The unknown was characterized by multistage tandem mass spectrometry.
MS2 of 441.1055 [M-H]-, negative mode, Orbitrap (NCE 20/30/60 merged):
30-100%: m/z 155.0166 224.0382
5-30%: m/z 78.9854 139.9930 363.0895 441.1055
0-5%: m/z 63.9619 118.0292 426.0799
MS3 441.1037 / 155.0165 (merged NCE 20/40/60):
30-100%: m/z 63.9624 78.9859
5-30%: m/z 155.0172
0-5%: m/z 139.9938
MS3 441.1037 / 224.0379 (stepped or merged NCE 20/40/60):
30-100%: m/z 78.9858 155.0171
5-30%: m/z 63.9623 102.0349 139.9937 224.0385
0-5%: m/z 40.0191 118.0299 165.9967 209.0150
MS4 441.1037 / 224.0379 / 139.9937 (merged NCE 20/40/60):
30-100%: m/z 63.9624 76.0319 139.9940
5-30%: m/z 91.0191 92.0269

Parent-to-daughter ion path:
C21H18FN4O4S-, minus C14H11FN4O2 gives C7H7O2S-
C21H18FN4O4S-, minus C11H8FN3O gives C10H10NO3S-, minus C4H6NO gives C6H4O2S-
Best-fit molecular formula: C21H19FN4O4S
Inferred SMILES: CC1(c2ccc(S(C)(=O)=O)cc2)NC(=O)N(Cc2ccn(-c3ccccc3F)n2)C1=O
